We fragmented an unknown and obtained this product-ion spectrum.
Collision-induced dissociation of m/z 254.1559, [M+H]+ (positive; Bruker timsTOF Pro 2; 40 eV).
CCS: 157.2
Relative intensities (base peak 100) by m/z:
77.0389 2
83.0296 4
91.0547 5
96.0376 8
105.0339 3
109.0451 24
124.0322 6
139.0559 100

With [M+H]+ as the ion type, we get M = 254.1559 - 1.0073 = 253.1486.
Candidates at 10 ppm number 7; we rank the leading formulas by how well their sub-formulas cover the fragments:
C14H20FNO2 +3.2 ppm, 100%
C17H19NO +7.7 ppm, 76%
C7H17F2N7O +9.3 ppm, 74%
C9H21ClFN5 +6.6 ppm, 71%
C7H20FN7S +0.5 ppm, 67%
Peak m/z 109.0451 is consistent with C7H6F+, a subformula of C14H20FNO2 but not of C17H19NO.
The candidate C14H20FNO2 wins on explained fragment intensity; error +3.2 ppm, RDBE 5.
Identify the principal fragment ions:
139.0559 C8H8FO+, loss of C6H13NO
124.0322 C7H5FO+, loss of C7H16NO
109.0451 C7H6F+, loss of C7H15NO2; fluorobenzyl
105.0339 C7H5O+, loss of C7H16FNO
96.0376 C6H5F+, loss of C8H16NO2
91.0547 C7H7+, loss of C7H14FNO2; benzyl/tropylium
83.0296 C5H4F+, loss of C9H17NO2
ID: Fc1c(CNC2CCCCC2O)cccc1OC  FORMULA: C14H20FNO2
